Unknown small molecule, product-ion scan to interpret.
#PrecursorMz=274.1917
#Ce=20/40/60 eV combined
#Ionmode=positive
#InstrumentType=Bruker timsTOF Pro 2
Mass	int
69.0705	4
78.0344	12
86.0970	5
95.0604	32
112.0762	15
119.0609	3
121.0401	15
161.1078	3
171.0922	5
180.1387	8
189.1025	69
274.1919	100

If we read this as [M+H]+, the neutral should be 274.1917 - 1.0073 = 273.1844 Da.
My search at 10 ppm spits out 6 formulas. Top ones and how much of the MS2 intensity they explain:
C16H23N3O +1.1 ppm, 100%
C13H24FN3O2 -3.0 ppm, 38%
C9H20FN9 +6.8 ppm, 36%
Most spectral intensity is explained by C16H23N3O; it sits at +1.1 ppm with RDBE 7.
Fragment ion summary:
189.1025 C11H13N2O+, loss of piperidine (C5H11N)
180.1387 C11H18NO+, loss of C5H6N2
112.0762 C6H10NO+, loss of C10H14N2
95.0604 C5H7N2+, loss of C11H17NO
78.0344 C5H4N+, loss of C11H20N2O
Compound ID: N-[(1S,3R)-3-(piperidine-1-carbonyl)cyclopentyl]pyridin-2-amine; molecular formula C16H23N3O; SMILES c1ccc(NC2CCC(C(=O)N3CCCCC3)C2)nc1
